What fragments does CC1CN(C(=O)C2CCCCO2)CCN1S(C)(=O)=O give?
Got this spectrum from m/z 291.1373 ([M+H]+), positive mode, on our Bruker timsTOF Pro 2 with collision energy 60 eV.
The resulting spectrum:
strong (>30%): 85.065 85.076 67.055
medium (5-30%): 70.066 65.039 101.107 84.081
weak (<5%): 71.074 127.087 97.077
CCS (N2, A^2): 160.3
